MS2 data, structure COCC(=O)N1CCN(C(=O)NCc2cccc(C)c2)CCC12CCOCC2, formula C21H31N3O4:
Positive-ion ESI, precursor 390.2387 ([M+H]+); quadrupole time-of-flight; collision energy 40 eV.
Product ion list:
101.0721 3 C4H9N2O+
105.0707 9 C8H9+
116.0715 100 C5H10NO2+
127.0508 2 C5H7N2O2+
133.0980 4
145.0978 14 C6H13N2O2+
180.1025 3 C10H14NO2+
243.1710 2 C12H23N2O3+
Ion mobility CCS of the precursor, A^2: 187.5
